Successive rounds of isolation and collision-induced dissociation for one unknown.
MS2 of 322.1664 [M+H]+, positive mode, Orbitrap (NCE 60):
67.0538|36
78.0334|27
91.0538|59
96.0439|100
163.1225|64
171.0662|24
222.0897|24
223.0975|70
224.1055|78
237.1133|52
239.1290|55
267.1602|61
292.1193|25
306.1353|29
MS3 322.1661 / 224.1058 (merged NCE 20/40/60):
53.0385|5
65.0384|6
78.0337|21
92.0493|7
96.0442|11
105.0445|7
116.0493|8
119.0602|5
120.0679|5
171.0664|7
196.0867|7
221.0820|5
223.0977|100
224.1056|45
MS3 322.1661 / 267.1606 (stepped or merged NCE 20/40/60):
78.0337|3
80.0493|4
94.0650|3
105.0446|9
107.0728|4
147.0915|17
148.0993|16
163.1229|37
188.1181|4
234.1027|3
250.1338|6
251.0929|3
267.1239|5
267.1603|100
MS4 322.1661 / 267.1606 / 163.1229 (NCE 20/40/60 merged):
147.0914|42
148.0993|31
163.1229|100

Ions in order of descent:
C18H20N5O+, minus C2HNO gives C16H19N4+
formula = C18H19N5O
smiles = c1(C(C)C)cc(C(=O)NC2CC2)nc2cc(-c3ccccn3)nn12
name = N-CYCLOPROPYL-7-(PROPAN-2-YL)-2-(PYRIDIN-2-YL)PYRAZOLO[1,5-A]PYRIMIDINE-5-CARBOXAMIDE
